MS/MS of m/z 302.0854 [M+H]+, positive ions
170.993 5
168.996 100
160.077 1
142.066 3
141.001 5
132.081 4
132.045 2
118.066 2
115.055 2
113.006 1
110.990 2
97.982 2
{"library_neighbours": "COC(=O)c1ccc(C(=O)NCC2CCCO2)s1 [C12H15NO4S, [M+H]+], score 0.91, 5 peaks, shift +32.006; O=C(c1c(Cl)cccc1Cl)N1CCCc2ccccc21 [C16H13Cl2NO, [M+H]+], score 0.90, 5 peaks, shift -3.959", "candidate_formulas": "C16H15NO3S (+2.9 ppm), C8H19N3O5S2 (+5.0 ppm), C11H22Cl2NO2P (+5.3 ppm), C11H15F4NO2S (+7.2 ppm), C7H14F2N5O4P (+9.9 ppm); 44 CHNOPSFCl formulas within 10 ppm", "formula": "C16H15NO3S", "fragments": "168.996 C7H5O3S+; 141.001 C6H5O2S+; 132.081 C9H10N+", "smiles": "c1ccc2c(c1)N(C(=O)c1ccc(C(=O)OC)s1)C(C)C2", "instrument": "Bruker timsTOF Pro 2", "collision_energy": "40 eV", "ccs": "167.8"}
